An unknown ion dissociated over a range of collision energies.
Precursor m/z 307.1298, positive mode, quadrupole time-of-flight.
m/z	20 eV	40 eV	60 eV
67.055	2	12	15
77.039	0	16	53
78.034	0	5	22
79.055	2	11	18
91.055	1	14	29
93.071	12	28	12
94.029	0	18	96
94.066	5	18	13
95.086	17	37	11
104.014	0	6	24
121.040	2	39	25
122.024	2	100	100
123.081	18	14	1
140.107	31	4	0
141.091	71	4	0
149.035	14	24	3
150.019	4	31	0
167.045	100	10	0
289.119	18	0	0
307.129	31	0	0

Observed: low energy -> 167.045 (C7H7N2O3+) base peak; high energy -> 122.024 (C6H4NO2+) base peak.
What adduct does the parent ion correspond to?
[M+H]+
For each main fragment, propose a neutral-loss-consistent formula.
289.119 C15H17N2O4+, 167.045 C7H7N2O3+, 150.019 C7H4NO3+, 149.035 C7H5N2O2+, 141.091 C8H13O2+, 140.107 C8H14NO+, 123.081 C8H11O+, 122.024 C6H4NO2+
Proposed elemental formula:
C15H18N2O5
Q: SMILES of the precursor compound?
O=C(O)c1cccc(C(=O)NC2CCOC3(CCOC3)C2)n1
